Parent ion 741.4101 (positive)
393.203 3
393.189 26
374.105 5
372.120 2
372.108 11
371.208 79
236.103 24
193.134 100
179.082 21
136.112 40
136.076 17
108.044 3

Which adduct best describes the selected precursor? [2M+H]+
Monoisotopic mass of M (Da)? 370.2005
Molecular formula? C20H26N4O3
What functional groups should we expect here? amide; urea; benzene ring; pyridine
Canonical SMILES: O=C(NCC(=O)Nc1c(C)cc(C)cc1C)NCc1cccnc1OCC
Instrument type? Bruker timsTOF Pro 2
CE: stepped 20/40/60 eV
Collision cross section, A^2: 268.2
